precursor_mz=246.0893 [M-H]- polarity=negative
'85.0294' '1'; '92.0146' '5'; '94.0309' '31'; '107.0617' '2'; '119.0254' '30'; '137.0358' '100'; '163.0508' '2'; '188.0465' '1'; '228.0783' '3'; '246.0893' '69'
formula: C12H13N3O3
precursor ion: C12H12N3O3-
rdbe: 8
smiles: Cc1noc(C)c1CNC(=O)c1cccnc1O
instrument: Bruker timsTOF Pro 2
collision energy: 20/40/60 eV combined
ccs: 156.5
